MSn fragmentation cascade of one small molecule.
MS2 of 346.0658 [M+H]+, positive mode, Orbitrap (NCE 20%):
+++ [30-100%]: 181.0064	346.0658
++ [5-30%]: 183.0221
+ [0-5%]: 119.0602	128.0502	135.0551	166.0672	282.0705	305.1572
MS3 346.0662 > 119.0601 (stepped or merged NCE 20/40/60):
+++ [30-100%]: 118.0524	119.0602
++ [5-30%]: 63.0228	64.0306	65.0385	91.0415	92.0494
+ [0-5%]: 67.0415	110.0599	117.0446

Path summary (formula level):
C13H14F2N3O4S+ -(C6H7F2NO4S)-> C7H7N2+
FORMULA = C13H13F2N3O4S
SMILES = O=C(O)C1CN(S(=O)(=O)c2c[nH]c3ncccc23)CCC1(F)F
